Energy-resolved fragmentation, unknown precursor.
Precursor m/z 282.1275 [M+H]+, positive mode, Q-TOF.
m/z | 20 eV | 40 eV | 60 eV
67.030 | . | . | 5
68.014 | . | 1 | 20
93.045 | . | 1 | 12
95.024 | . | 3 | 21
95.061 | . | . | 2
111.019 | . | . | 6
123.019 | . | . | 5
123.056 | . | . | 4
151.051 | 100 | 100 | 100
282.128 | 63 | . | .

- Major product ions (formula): 151.051 C7H7N2O2+; 95.024 C4H3N2O+; 93.045 C5H5N2+; 68.014 C3H2NO+
- Neutral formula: C13H19N3O2S
- What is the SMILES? CC1CN(C(=O)c2cc3n(n2)CCCO3)CC(C)S1
